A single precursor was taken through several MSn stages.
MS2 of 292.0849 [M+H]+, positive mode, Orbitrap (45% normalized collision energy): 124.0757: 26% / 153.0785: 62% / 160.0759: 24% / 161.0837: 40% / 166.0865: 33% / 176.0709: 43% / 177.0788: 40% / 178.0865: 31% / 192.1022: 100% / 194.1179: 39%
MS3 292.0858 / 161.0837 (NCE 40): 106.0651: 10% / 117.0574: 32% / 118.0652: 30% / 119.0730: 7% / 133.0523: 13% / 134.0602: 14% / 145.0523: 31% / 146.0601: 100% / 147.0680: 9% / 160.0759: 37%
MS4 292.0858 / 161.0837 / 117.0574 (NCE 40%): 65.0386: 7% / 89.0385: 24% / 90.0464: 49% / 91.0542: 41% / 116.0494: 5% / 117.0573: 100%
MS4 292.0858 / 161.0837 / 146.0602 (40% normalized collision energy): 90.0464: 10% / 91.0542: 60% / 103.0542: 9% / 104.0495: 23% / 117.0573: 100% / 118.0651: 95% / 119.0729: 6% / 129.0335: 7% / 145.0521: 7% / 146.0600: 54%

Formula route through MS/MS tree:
C11H18NO6S+, minus CH7O5S gives C10H11NO+, minus C2H4O gives C8H7N+
C11H18NO6S+, minus CH7O5S gives C10H11NO+, minus CH3 gives C9H8NO+
MolecularFormula:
C11H17NO6S
2D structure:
COc1cc(NCC(O)CS(=O)(=O)O)cc(OC)c1
Identify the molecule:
3-((3,5-Dimethoxyphenyl)amino)-2-hydroxypropane-1-sulfonic acid
